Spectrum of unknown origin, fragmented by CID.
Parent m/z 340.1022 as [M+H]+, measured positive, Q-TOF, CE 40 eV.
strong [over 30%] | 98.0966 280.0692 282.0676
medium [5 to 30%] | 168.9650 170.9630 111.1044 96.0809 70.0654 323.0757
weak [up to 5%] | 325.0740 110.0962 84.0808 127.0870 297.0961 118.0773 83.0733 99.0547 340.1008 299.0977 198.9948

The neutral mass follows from [M+H]+ as 340.1022 - 1.0073 = 339.0949 Da.
The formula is C15H22BrN3O (+0.9 ppm, RDBE 6).
Subformula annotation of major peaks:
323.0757 C15H20BrN2O+, loss of ammonia (H3N)
280.0692 C14H19BrN+, loss of CH4N2O
168.9650 C7H6Br+, loss of C8H17N3O
111.1044 C7H13N+, loss of C8H10BrN2O
98.0966 C6H12N+, loss of C9H11BrN2O
96.0809 C6H10N+, loss of C9H13BrN2O
70.0654 C4H8N+, loss of C11H15BrN2O
Structure: C1CC(NC(N)=O)CCN1CCCc1ccccc1Br (C15H22BrN3O).
